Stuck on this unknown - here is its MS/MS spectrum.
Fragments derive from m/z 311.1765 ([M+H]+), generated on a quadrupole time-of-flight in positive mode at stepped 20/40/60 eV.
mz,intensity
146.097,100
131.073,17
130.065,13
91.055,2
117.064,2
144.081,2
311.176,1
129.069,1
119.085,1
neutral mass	310.1681
precursor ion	C19H23N2O2+
fragments	146.097 C10H12N+; 131.073 C9H9N+; 130.065 C9H8N+
formula	C19H22N2O2
rdbe	10
groups	amide, aniline nitrogen, benzene ring
smiles	CCOc1ccccc1NC(=O)CN1CCc2c(C)cccc21
